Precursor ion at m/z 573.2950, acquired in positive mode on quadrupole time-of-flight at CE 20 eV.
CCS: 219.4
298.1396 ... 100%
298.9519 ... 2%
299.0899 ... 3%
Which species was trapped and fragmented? [2M+Na]+
Give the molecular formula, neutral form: C16H21NO3
Double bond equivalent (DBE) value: 7
